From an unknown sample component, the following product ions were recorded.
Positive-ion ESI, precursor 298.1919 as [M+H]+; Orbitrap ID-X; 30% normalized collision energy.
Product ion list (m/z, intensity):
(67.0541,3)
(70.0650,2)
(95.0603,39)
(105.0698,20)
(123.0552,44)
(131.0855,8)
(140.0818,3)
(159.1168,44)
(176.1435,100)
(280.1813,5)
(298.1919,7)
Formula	C18H23N3O
Smiles	Cc1ccc(C2CCCCN2C(=O)Cc2ccn(C)n2)cc1
